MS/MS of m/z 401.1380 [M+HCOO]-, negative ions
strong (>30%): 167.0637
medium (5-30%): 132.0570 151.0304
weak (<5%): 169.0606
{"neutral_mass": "356.1404", "candidate_formulas": "C9H18F6N6O2 (+0.7 ppm), C19H21ClN4O (-1.7 ppm), C19H20N2O5 (+7.2 ppm); 77 CHNOPSFCl formulas within 10 ppm", "formula": "C19H21ClN4O", "fragments": "167.0637 C10H12Cl-; 132.0570 C7H6N3-", "smiles": "C(=O)(NCCc1nnc2ccccn12)C(c1ccc(Cl)cc1)C(C)C", "instrument": "Bruker timsTOF Pro 2", "collision_energy": "40 eV", "ccs": "192.1"}
